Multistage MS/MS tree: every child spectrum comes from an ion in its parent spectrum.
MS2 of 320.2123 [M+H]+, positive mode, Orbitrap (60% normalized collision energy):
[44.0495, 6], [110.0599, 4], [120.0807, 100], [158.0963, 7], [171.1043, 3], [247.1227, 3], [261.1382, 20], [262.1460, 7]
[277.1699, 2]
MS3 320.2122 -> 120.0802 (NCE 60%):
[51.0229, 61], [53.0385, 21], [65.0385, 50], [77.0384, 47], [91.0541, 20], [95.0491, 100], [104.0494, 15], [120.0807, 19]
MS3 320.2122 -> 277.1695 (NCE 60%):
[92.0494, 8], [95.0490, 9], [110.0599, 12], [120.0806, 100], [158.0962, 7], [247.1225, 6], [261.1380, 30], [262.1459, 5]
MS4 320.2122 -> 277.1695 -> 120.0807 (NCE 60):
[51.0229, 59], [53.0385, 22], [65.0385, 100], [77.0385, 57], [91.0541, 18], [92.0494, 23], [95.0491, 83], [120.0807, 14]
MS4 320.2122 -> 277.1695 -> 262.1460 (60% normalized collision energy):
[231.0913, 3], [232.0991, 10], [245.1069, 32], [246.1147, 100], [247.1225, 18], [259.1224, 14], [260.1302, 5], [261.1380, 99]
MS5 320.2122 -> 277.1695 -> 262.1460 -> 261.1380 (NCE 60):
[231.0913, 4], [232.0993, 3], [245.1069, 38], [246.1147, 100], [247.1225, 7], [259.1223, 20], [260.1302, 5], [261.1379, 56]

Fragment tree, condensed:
C21H26N3+ -(C13H16N2)-> C8H10N+
C21H26N3+ -(C2H5N)-> C19H21N2+ -(C11H11N)-> C8H10N+
C21H26N3+ -(C2H5N)-> C19H21N2+ -(CH3)-> C18H18N2+ -(H)-> C18H17N2+
Question: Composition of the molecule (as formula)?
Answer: C21H25N3
Question: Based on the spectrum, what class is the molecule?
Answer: Indoles and derivatives / N-alkylindoles
Question: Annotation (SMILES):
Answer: Cc1ccc2c(c1)c1c(n2CCc2ccc(C)nc2)CCN(C)C1
Question: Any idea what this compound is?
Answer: Dimebolin
